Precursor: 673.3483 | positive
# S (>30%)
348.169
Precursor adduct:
[2M+Na]+
Neutral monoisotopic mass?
325.1790
Molecular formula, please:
C19H23N3O2
Interpreted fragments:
348.169 C19H23N3NaO2+
Sum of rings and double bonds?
10
Instrument:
Bruker timsTOF Pro 2
Which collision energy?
20 eV
Collision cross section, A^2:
248.4
